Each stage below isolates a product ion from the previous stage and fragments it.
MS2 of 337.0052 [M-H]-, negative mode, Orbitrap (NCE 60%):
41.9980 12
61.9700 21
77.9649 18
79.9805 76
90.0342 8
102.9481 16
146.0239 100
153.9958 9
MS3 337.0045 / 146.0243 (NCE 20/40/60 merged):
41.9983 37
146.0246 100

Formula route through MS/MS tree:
C14H10ClN2O4S-, minus C6H6ClNO2S gives C8H4NO2-
formula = C14H11ClN2O4S
name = chlorthalidone
smiles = NS(=O)(=O)c1cc(C2(O)NC(=O)c3ccccc32)ccc1Cl
